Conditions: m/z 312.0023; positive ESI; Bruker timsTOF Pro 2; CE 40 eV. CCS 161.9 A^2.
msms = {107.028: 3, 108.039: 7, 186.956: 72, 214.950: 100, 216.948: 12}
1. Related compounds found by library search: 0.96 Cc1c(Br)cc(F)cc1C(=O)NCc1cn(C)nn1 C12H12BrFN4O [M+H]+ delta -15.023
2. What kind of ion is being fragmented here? [M+H-NH3]+
3. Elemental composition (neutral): C13H14BrFN2O2
4. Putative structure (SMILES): Cc1c(Br)cc(F)cc1C(=O)NC1(C(N)=O)CCC1
